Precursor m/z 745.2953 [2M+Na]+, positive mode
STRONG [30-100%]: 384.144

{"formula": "C20H19N5O2", "fragments": "384.144 C20H19N5NaO2+", "instrument": "Bruker timsTOF Pro 2", "collision_energy": "40 eV", "ccs": "261.0"}
